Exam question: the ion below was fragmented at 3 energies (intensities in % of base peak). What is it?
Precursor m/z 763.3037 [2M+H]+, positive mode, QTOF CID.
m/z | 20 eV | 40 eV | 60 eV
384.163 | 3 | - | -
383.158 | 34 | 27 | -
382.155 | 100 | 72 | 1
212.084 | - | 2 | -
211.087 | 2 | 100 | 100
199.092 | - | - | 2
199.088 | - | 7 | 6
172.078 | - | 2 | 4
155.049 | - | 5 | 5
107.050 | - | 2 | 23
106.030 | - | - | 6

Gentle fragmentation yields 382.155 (C24H20N3O2+) as the main ion, while stronger fragmentation makes 211.087 (C13H11N2O+) the main ion.
FRAGMENTS: 382.155 C24H20N3O2+; 211.087 C13H11N2O+
FORMULA: C24H19N3O2
SMILES: O=C(Nc1ccc(CNC(=O)c2cccc3ccccc23)cc1)c1ccncc1
